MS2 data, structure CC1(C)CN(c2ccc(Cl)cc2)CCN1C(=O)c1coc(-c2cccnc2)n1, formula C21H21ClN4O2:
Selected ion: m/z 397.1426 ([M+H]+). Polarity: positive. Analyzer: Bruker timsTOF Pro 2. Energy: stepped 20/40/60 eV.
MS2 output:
HIGH [30-100%]: [216.077]
MID [5-30%]: [117.045 / 144.056 / 145.040 / 172.051 / 173.035 / 397.143]
LOW [0-5%]: [140.027]
CCS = 198.5
